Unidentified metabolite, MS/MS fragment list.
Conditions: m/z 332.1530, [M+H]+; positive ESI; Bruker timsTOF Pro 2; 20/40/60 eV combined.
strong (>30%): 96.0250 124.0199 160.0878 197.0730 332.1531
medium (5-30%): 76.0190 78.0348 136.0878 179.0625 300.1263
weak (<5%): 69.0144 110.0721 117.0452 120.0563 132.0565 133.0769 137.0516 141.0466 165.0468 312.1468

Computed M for [M+H]+: 332.1530 - 1.0073 = 331.1457
Within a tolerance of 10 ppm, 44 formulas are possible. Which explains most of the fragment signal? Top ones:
C13H19F2N5O3 +0.4 ppm, 89%
C14H23FN3O3P -1.2 ppm, 94%
C16H18FN5O2 +3.8 ppm, 95%
C13H22FN5O2S -6.3 ppm, 89%
C11H19ClFN9 +6.4 ppm, 73%
Fragment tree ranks C16H18FN5O2 first (+3.8 ppm, RDBE 10).
Going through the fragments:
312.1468 C16H18N5O2+, loss of hydrogen fluoride (FH)
300.1263 C15H15FN5O+, loss of methanol (CH4O)
197.0730 C9H10FN2O2+, loss of C7H9N3
179.0625 C9H8FN2O+, loss of C7H11N3O
124.0199 C6H3FNO+, loss of C10H16N4O
96.0250 C5H3FN+, loss of C11H16N4O2
Confirmed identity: 4-[(2S,4R)-2-(3-cyclopropyl-1H-1,2,4-triazol-5-yl)-4-methoxypyrrolidine-1-carbonyl]-3-fluoropyridine, C16H18FN5O2, COC1CC(c2nc(C3CC3)n[nH]2)N(C(=O)c2ccncc2F)C1
